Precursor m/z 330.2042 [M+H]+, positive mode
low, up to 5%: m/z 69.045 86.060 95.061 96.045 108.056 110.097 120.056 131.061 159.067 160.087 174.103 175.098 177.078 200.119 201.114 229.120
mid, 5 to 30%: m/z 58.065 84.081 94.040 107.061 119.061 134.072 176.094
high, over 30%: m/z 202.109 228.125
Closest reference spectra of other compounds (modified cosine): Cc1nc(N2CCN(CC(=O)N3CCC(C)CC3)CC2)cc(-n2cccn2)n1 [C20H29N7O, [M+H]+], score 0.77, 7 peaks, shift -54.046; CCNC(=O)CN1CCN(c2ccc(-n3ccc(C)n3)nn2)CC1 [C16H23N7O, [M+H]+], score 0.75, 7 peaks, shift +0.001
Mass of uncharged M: 329.1964
Which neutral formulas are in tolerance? C18H26F3NO (+0.8 ppm), C16H23N7O (+1.6 ppm), C13H24FN7O2 (-1.9 ppm), C15H28ClN5O (-4.0 ppm); 9 CHNOPSFCl formulas within 5 ppm
Formula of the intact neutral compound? C16H23N7O
Looking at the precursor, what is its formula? C16H24N7O+
DBE: 9
Functional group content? amide, tertiary amine, piperazine, pyrazole, pyrimidine
Output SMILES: Cc1cc(-n2cccn2)nc(N2CCN(C(C)(C)C(N)=O)CC2)n1
Instrument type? Orbitrap ID-X
Collision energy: NCE 60%
